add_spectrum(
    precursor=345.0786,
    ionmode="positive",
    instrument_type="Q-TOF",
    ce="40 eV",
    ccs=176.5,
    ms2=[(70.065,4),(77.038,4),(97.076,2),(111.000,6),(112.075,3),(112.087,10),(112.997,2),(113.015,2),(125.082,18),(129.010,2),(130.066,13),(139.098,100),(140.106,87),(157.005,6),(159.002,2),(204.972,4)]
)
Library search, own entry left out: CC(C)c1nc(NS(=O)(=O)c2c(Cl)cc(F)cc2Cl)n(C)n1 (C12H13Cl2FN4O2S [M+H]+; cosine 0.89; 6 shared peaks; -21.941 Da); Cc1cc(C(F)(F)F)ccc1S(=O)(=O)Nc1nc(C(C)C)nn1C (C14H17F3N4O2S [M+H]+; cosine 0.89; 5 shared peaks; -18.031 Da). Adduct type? [M+H]+. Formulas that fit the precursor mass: C13H17ClN4O3S (+1.0 ppm), C14H12F4N4S (-1.6 ppm), C10H16Cl2F2N6O (-5.1 ppm); 114 CHNOPSFCl formulas within 10 ppm. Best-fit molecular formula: C13H17ClN4O3S. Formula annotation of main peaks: 204.972 C7H6ClO3S+; 139.098 C6H11N4+; 125.082 C5H9N4+; 112.087 C5H10N3+; 111.000 C6H4Cl+; 77.038 C6H5+. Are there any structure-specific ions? 77.038 = phenyl. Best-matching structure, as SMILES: COc1cc(Cl)ccc1S(=O)(=O)Nc1nc(C(C)C)nn1C.
